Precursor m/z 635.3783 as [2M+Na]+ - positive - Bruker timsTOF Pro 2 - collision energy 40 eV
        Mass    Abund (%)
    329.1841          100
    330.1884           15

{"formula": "C17H26N2O3", "precursor_ion": "C34H52N4NaO6+"}
